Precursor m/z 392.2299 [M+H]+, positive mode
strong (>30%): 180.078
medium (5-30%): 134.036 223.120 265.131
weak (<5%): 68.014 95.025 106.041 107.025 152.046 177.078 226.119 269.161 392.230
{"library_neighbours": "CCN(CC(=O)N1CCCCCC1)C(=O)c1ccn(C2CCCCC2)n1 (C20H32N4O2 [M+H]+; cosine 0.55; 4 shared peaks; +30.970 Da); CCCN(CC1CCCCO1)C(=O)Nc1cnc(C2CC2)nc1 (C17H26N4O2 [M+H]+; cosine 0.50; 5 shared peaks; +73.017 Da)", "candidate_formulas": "C12H26F5N9 (-1.3 ppm), C19H29N5O4 (+1.7 ppm), C20H30FN5S (+5.2 ppm), C18H34ClF4NO (-9.9 ppm); 42 CHNOPSFCl formulas within 10 ppm", "formula": "C19H29N5O4", "fragments": "265.131 C12H17N4O3+, 223.120 C10H15N4O2+, 180.078 C8H10N3O2+, 177.078 C8H9N4O+, 134.036 C6H4N3O+", "smiles": "n1cc(C(=O)N2CCOCC2c2cccn2C)c(N)n1CC(OCC)OCC", "name": "1-(2,2-diethoxyethyl)-4-[3-(1-methyl-1H-pyrrol-2-yl)morpholine-4-carbonyl]-1H-pyrazol-5-amine", "instrument": "Bruker timsTOF Pro 2", "collision_energy": "stepped 20/40/60 eV", "ccs": "195.5"}
